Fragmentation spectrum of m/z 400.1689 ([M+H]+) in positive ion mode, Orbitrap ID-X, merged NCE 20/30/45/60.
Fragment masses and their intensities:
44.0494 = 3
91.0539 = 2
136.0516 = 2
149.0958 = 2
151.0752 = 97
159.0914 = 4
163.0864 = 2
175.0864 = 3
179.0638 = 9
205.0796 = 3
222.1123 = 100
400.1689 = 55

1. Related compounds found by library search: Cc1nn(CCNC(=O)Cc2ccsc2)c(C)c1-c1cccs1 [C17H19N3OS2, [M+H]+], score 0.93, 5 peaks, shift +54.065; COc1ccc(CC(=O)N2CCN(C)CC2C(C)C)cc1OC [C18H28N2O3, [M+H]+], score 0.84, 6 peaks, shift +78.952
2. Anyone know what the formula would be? C21H25N3O3S
3. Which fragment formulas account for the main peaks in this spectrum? 222.1123 C12H16NO3+; 179.0638 C9H11N2S+; 151.0752 C9H11O2+
4. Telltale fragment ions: 91.0539 = benzyl/tropylium
5. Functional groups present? amide; methoxy; benzene ring; thiophene; pyrazole
6. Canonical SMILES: COc1ccc(CC(=O)NCCn2nc(C)c(-c3ccsc3)c2C)cc1OC
